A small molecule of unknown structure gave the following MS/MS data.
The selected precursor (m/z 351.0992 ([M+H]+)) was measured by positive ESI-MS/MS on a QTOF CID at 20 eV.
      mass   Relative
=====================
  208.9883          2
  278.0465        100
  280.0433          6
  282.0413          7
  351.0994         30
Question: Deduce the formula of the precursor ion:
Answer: C14H18F3N2O3S+
Question: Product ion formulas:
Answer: 278.0465 C11H11F3NO2S+
Question: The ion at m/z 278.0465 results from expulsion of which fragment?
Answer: C3H7NO
Question: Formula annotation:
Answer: C14H17F3N2O3S
Question: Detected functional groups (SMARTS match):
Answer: amide; sulfonamide; benzene ring; pyrrolidine; trifluoromethyl
Question: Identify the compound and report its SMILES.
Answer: CN(C)C(=O)C1CCCN1S(=O)(=O)c1cccc(C(F)(F)F)c1
